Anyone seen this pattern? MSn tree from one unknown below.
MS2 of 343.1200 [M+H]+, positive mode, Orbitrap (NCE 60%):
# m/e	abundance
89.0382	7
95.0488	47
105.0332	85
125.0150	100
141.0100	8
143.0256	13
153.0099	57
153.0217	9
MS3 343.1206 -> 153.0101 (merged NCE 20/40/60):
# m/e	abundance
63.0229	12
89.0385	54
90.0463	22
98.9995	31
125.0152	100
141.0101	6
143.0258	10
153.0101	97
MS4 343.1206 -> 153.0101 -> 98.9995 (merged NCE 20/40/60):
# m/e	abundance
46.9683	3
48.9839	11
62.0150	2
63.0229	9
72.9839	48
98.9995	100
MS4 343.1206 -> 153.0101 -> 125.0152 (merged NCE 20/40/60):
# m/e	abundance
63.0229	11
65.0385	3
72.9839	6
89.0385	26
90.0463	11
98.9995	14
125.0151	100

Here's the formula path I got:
C19H20ClN2O2+ -(C11H14N2O)-> C8H6ClO+ -(C3H2O)-> C5H4Cl+
C19H20ClN2O2+ -(C11H14N2O)-> C8H6ClO+ -(CO)-> C7H6Cl+
- Which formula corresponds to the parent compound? C19H19ClN2O2
- Suggested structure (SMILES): Cc1ccc(Cl)cc1C(=O)N1CCN(C(=O)c2ccccc2)CC1
